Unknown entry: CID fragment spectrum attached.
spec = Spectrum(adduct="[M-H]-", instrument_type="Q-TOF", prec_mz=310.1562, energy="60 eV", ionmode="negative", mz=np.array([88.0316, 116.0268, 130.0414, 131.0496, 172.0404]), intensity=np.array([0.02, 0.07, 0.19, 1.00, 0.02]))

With [M-H]- as the ion type, we get M = 310.1562 + 1.0073 = 311.1635.
Mass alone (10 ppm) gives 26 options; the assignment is C18H21N3O2, error +0.3 ppm, RDBE 10.
Proposed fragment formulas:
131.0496 C9H7O-, loss of C9H13N3O
116.0268 C6H2N3-, loss of C12H18O2
Substructures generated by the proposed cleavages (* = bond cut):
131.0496 *c1coc2c(C)cccc12
So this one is 7-methyl-N-[2-methyl-1-(1-methyl-1H-pyrazol-4-yl)propyl]-1-benzofuran-3-carboxamide, C18H21N3O2, with SMILES c1oc2c(C)cccc2c1C(=O)NC(c1cnn(C)c1)C(C)C.
